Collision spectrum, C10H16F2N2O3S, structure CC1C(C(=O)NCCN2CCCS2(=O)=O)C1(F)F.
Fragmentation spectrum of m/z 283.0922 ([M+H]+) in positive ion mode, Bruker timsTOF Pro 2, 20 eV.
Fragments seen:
HIGH (>30%): 165.070 [C5H13N2O2S+] 162.073 [C7H10F2NO+]
MID (5-30%): 283.092 [C10H17F2N2O3S+] 148.044 [C5H10NO2S+] 119.031 [C5H5F2O+] 112.076 [C6H10NO+]
LOW (<5%): 167.066 142.067
CCS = 156.4
